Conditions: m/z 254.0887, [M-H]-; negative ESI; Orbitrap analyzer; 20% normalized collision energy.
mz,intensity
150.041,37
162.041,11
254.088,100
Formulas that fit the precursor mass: C9H21NO3S2 (-1.2 ppm), C9H13N5O4 (-3.0 ppm), C8H16F2N3O2P (+4.5 ppm); 9 CHNOPSFCl formulas within 5 ppm
Elemental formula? C9H13N5O4
Annotated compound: Ganciclovir
Putative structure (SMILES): Nc1nc(=O)c2ncn(COC(CO)CO)c2[nH]1
Biological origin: Homo sapiens, Acremonium persicinum
